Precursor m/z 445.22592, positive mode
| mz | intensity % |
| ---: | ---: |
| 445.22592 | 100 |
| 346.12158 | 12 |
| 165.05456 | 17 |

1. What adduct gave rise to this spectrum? [M+H]+
2. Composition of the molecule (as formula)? C23H32N4O3S
3. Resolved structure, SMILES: COc1ccc(C(=O)N2CCN(c3nc(CN4CCC(C)CC4)cs3)CC2)c(OC)c1
4. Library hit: 1-(2,4-DIMETHOXYBENZOYL)-4-{4-[(4-METHYLPIPERIDIN-1-YL)METHYL]-1,3-THIAZOL-2-YL}PIPERAZINE
5. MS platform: Orbitrap ID-X
6. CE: NCE 20%
